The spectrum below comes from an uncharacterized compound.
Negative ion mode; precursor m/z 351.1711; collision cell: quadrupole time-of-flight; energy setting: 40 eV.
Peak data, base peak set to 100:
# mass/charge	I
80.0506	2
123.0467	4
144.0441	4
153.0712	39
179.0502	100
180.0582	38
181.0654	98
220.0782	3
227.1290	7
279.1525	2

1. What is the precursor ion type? [M-H]-
2. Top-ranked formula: C21H24N2O3
3. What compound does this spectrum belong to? 2'-{3-[(dimethylamino)methyl]pyrrolidine-1-carbonyl}-[1,1'-biphenyl]-2-carboxylic acid
4. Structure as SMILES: CN(C)CC1CCN(C(=O)c2ccccc2-c2ccccc2C(=O)O)C1
